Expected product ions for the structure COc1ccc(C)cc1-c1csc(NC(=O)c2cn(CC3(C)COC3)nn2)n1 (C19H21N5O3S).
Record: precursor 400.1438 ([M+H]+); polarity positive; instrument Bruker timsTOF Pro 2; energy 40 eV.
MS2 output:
# over 30%
233.0750 / 247.0546 [C12H11N2O2S+] / 221.0753 [C11H13N2OS+] / 218.0525 / 232.0355 / 206.0545
# 5 to 30%
245.0734 / 231.0591 [C12H11N2OS+] / 261.0706 / 273.0707 / 179.0492 / 94.0659 / 194.0643 / 178.0454 / 164.0298 / 189.0255 / 230.0522 / 216.0376 / 257.0691
